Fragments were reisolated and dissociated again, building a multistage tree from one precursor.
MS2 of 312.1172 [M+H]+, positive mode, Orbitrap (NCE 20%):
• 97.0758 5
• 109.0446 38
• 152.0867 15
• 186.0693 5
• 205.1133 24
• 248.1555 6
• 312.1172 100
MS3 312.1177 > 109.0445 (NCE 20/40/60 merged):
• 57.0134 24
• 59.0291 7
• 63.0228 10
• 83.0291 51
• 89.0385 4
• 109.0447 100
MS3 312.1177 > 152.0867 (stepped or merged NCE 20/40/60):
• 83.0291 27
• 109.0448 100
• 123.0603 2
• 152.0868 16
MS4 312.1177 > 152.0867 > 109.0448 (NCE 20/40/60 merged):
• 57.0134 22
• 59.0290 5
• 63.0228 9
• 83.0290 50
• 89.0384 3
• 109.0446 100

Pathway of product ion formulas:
C14H19FN3O2S+ -(C7H13N3O2S)-> C7H6F+
Identify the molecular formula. C14H18FN3O2S. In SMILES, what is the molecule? Cc1cc(C)n(CCNS(=O)(=O)Cc2cccc(F)c2)n1.
